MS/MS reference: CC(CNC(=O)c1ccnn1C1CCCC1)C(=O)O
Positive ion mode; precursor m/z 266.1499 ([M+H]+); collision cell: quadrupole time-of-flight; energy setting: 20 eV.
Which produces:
95.0245[7] C4H3N2O+;
124.0514[23] C5H6N3O+;
180.0775[100] C8H10N3O2+;
198.0882[14] C8H12N3O3+;
266.1498[2] C13H20N3O3+
